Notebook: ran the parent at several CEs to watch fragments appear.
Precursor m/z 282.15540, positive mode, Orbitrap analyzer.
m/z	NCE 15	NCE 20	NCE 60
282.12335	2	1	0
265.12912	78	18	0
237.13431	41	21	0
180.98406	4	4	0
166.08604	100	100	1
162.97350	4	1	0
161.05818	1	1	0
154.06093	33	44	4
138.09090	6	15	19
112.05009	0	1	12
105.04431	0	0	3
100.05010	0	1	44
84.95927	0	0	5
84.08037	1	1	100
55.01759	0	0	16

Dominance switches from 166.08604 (C9H12NO2+) to 84.08037 (C5H10N+) across the collision energy range.
{"adduct": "[M+H]+", "fragments": "265.12912 C12H17N4O3+; 237.13431 C11H17N4O2+; 166.08604 C9H12NO2+; 154.06093 C6H8N3O2+; 138.09090 C8H12NO+; 112.05009 C4H6N3O+; 100.05010 C3H6N3O+; 84.08037 C5H10N+", "formula": "C12H19N5O3", "smiles": "C(CC(=O)N1CCCCC1C(N)=O)n1ncn(C)c1=O", "name": "1-[3-(4-methyl-5-oxo-4,5-dihydro-1H-1,2,4-triazol-1-yl)propanoyl]piperidine-2-carboxamide"}
